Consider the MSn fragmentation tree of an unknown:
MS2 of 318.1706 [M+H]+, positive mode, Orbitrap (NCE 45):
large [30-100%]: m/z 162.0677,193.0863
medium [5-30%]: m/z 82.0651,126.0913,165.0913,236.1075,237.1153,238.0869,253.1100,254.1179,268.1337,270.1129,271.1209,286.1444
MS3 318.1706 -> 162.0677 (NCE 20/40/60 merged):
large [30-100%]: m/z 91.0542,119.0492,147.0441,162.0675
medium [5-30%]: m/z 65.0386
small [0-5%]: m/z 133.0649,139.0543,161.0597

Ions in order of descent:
C18H24NO4+ -(C8H14NO2)-> C10H10O2+
Formula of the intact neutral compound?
C18H23NO4
Assigned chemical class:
Quinolines and derivatives / Benzoquinolines
Can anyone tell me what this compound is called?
Galanthine
Candidate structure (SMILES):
COC1C=C2CCN3Cc4cc(OC)c(OC)cc4C(C1O)C23
Family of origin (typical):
Amaryllidaceae
